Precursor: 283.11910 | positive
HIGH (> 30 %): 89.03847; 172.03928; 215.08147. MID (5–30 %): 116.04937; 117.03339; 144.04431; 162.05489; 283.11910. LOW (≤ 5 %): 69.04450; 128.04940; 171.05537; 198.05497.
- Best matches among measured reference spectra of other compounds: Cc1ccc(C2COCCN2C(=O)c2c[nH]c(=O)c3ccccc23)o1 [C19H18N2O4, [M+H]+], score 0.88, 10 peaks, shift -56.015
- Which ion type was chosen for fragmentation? [M+H]+
- What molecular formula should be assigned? C15H14N4O2
- What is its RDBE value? 11
- Proper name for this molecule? EiM08-40244
- Putative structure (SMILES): O=C(NCCn1ccnc1)c1c[nH]c(=O)c2ccccc12
- MS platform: Orbitrap ID-X, MSn scans merged into one pseudo-MS2
- Energy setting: NCE 15/20/30/40/60 merged
